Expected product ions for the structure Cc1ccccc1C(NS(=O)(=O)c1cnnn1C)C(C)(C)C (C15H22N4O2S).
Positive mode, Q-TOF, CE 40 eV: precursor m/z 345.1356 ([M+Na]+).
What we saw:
# MODERATE (5–30 %)
69.070
# INTENSE (> 30 %)
184.109,160.088,121.069,109.046,133.063
CCS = 182.1
